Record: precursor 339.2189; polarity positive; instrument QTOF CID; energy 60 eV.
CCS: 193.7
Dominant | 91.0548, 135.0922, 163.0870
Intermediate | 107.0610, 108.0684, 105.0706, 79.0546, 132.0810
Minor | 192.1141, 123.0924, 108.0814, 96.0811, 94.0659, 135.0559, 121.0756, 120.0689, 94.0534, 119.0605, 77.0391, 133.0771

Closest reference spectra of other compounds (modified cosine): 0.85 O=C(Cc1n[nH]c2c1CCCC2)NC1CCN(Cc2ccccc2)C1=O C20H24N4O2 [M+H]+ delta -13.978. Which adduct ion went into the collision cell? [M+H]+. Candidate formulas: C20H26N4O (+2.8 ppm), C19H30O5 (+6.8 ppm), C13H31N4O4P (+9.9 ppm); 24 CHNOPSFCl formulas within 10 ppm. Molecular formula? C20H26N4O. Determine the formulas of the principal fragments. 163.0870 C9H11N2O+, 135.0922 C8H11N2+, 132.0810 C9H10N+, 108.0684 C6H8N2+, 107.0610 C6H7N2+, 105.0706 C8H9+, 91.0548 C7H7+, 79.0546 C6H7+. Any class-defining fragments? 91.0548 = benzyl/tropylium. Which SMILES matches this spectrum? O=C(Cn1cnc2c1CCCC2)N1CCN(Cc2ccccc2)CC1.
